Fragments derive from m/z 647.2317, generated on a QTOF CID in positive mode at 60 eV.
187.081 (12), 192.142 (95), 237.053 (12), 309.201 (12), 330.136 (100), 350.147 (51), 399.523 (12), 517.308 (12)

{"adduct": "[2M+Na]+", "formula": "C14H15F3N4O", "precursor_ion": "C28H30F6N8NaO2+", "smiles": "c1c(NC(=O)c2cccc(N(C)C)c2)nn(C)c1C(F)(F)F", "name": "3-(dimethylamino)-N-[1-methyl-5-(trifluoromethyl)-1H-pyrazol-3-yl]benzamide"}
